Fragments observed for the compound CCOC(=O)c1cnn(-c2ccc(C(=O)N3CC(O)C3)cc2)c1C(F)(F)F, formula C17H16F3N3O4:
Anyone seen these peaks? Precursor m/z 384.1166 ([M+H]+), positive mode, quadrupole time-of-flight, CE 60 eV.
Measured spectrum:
Major (>30%): m/z 255.0389	283.0336 [C12H6F3N2O3+]
Moderate (5-30%): m/z 159.0360 [C6H5F2N2O+]	167.0417	191.0423 [C7H6F3N2O+]	207.0376 [C7H6F3N2O2+]	209.0326 [C10H4F3N2+]	235.0324
CCS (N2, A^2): 194.5
